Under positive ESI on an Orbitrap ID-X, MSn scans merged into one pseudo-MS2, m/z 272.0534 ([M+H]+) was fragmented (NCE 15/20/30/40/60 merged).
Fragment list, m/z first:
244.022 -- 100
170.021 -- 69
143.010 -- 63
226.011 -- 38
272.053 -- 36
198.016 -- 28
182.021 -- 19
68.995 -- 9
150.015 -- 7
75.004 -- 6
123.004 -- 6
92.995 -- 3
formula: C12H8F3NO3
fragments: 244.022 C10H5F3NO3+, 226.011 C10H3F3NO2+, 198.016 C9H3F3NO+, 182.021 C9H3F3N+, 170.021 C8H3F3N+
smiles: CCOC(=O)c1c[nH]c2c(F)c(F)c(F)cc2c1=O
